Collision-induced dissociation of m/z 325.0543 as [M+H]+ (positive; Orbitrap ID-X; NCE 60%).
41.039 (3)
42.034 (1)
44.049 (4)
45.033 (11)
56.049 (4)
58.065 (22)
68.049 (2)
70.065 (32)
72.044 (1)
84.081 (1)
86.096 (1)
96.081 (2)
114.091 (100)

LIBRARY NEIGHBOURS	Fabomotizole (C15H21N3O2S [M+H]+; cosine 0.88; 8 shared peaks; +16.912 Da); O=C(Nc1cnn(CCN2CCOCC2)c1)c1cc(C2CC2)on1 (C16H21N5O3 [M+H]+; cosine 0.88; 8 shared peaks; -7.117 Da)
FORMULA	C14H17BrN2O2
FRAGMENTS	114.091 C6H12NO+; 70.065 C4H8N+; 58.065 C3H8N+
GROUPS	alcohol, tertiary amine, benzene ring, aryl bromide
SMILES	OCCN(CCc1nc2cc(Br)ccc2o1)C1CC1
